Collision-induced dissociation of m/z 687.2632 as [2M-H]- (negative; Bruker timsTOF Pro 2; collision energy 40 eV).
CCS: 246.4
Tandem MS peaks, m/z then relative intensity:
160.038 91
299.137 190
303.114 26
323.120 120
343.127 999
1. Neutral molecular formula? C16H19F3N2O3
2. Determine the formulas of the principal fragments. 343.127 C16H18F3N2O3-, 160.038 C7H5F3N-
3. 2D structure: Cc1ncc(C(F)(F)F)cc1C(=O)N1CCCC(CC(=O)O)CC1
4. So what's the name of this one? 2-{1-[2-methyl-5-(trifluoromethyl)pyridine-3-carbonyl]azepan-4-yl}acetic acid
